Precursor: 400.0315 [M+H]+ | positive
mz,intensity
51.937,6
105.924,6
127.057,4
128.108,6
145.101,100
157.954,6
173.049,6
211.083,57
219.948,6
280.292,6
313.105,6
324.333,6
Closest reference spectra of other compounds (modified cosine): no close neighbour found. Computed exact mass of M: 399.0252. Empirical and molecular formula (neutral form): C15H18BrN3O3S. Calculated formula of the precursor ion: C15H19BrN3O3S+. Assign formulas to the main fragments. 128.108 C7H14NO+. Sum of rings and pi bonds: 8. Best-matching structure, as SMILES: CC(=O)N(C)C1CCN(S(=O)(=O)c2cc(Br)ccc2C#N)CC1. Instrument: Bruker timsTOF Pro 2. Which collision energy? stepped 20/40/60 eV. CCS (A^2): 200.9.
